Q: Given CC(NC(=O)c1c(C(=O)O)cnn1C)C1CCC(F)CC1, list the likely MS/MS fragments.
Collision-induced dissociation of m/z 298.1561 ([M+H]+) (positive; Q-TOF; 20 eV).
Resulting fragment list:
[
109.102(50) (C8H13+)
127.051(15)
152.047(46)
260.139(19) (C14H18N3O2+)
278.150(33) (C14H20N3O3+)
280.146(8) (C14H19FN3O2+)
298.156(100) (C14H21FN3O3+)
]
